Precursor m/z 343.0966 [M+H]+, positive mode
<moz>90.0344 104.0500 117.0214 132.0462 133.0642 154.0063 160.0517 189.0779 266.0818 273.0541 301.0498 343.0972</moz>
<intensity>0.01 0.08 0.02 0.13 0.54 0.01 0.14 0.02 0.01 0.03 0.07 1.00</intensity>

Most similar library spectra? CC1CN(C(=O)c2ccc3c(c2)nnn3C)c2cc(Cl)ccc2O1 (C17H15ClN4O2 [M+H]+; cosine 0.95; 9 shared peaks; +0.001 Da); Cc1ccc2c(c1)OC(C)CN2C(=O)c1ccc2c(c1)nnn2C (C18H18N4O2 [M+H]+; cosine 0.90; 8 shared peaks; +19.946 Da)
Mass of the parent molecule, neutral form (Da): 342.0884
Composition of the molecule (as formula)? C17H15ClN4O2
Top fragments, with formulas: 301.0498 C14H10ClN4O2+; 133.0642 C9H9O+; 132.0462 C8H6NO+; 104.0500 C7H6N+
Propose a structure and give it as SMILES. c12cccc(Cl)c1OC(C)CN2C(=O)c1ccc2c(c1)nnn2C
Instrument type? Bruker timsTOF Pro 2
Energy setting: 20/40/60 eV combined
Collision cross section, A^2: 182.6
